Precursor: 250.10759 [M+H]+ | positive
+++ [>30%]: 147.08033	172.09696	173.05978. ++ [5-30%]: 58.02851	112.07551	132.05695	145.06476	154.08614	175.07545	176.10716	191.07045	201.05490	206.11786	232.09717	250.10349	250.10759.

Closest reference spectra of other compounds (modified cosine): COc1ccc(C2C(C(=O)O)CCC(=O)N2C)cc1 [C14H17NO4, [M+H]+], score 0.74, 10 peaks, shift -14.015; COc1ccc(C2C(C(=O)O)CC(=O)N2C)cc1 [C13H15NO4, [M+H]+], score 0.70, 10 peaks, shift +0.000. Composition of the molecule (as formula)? C13H15NO4. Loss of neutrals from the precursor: H2O (water) to 232.09717. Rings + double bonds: 7. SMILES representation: O=C1CC(C(=O)O)C(c2cccc(OC)c2)N1C. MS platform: Orbitrap ID-X. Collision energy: NCE 30%.
